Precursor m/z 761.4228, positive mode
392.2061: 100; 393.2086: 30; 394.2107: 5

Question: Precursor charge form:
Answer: [2M+Na]+
Question: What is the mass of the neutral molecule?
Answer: 369.2165
Question: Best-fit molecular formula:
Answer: C20H27N5O2
Question: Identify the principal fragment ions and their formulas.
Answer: 392.2061 C20H27N5NaO2+
Question: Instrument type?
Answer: Bruker timsTOF Pro 2
Question: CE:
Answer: 40 eV
Question: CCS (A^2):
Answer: 270.4
